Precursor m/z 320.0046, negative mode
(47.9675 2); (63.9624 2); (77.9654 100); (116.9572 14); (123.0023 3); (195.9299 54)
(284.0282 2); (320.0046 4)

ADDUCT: [M-H]-
FORMULA: C9H12ClN5O2S2
FRAGMENTS: 195.9299 C4H3ClNO2S2-; 116.9572 C4H2ClS-; 77.9654 NO2S-
GROUPS: sulfonamide; thiophene; aryl chloride
SMILES: CN(C)c1n[nH]c(CNS(=O)(=O)c2sccc2Cl)n1
INSTRUMENT: Orbitrap ID-X, MSn scans merged into one pseudo-MS2
COLLISION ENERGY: stepped or merged NCE 15/20/40/60
